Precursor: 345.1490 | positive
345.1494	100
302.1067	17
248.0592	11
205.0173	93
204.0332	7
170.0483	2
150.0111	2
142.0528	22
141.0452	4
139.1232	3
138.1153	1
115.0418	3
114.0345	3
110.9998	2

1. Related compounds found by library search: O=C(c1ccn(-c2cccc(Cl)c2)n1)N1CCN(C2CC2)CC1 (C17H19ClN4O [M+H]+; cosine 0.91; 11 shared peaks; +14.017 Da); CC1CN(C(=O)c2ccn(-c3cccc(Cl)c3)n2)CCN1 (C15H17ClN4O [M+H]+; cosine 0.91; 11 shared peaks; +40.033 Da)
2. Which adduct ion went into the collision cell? [M+H]+
3. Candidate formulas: C15H22ClFN4O2 (+0.6 ppm), C10H19F3N6O4 (-0.8 ppm), C18H21ClN4O (+3.9 ppm), C13H21ClF4N4 (+7.7 ppm), C18H26F2S2 (-7.8 ppm); 69 CHNOPSFCl formulas within 10 ppm
4. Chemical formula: C18H21ClN4O
5. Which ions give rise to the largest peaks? 302.1067 C16H17ClN3O+, 248.0592 C12H11ClN3O+, 205.0173 C10H6ClN2O+, 204.0332 C10H7ClN3+, 142.0528 C9H6N2+, 141.0452 C9H5N2+
6. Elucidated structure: O=C(c1ccn(-c2cccc(Cl)c2)n1)N1CCN2CCCCC2C1
7. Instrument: Bruker timsTOF Pro 2
8. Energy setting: stepped 20/40/60 eV
